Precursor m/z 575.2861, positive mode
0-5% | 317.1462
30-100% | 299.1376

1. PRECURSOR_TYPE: [2M+Na]+
2. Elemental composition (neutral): C15H20N2O3
3. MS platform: Bruker timsTOF Pro 2
4. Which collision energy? 20 eV
5. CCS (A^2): 233.4
